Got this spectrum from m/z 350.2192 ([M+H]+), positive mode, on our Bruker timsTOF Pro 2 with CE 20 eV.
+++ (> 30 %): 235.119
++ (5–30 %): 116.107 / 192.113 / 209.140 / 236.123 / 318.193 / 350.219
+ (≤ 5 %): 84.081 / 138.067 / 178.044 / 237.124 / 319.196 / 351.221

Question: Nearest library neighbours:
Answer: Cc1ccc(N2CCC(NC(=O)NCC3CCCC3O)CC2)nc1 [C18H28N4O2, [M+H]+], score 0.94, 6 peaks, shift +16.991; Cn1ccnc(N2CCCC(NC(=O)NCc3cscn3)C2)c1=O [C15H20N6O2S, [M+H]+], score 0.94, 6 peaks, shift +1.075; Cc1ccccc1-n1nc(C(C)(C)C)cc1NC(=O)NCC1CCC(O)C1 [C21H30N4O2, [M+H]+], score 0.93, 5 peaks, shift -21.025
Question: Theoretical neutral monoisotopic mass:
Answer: 349.2114
Question: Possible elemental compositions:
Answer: C17H27N5O3 (+1.5 ppm), C11H28N9O2P (+4.5 ppm), C14H31N5O3S (-8.1 ppm), C14H28F5N3O (-9.5 ppm); 19 CHNOPSFCl formulas within 10 ppm
Question: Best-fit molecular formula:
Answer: C17H27N5O3
Question: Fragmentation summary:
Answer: 318.193 C16H24N5O2+; 235.119 C11H15N4O2+; 116.107 C6H14NO+
Question: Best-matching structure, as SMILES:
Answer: COC1(CNC(=O)NC2CCN(c3nccn(C)c3=O)CC2)CCC1
